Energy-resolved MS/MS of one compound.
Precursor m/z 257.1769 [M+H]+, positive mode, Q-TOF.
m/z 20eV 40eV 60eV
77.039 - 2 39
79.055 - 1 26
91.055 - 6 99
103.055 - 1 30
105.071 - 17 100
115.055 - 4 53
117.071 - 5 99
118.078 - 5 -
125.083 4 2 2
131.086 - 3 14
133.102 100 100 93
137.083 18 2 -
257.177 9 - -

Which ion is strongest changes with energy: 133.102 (C10H13+) at the low end, 105.071 (C8H9+) at the high end.
Which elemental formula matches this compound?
C15H20N4
Molecular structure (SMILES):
Cc1cc(C)c(CNc2nnc(C)c(C)n2)c(C)c1
